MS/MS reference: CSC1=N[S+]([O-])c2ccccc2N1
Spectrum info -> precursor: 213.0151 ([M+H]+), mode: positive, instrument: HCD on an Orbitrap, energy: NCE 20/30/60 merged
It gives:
strong (>30%): 74.006 [C2H4NS+] 134.047 140.016 [C6H6NOS+] 165.012 [C7H5N2OS+]
medium (5-30%): 79.041 85.010 91.041 [C6H5N+] 92.049 [C6H6N+] 96.044 97.052 110.006 [C5H4NS+] 213.015 [C8H9N2OS2+]
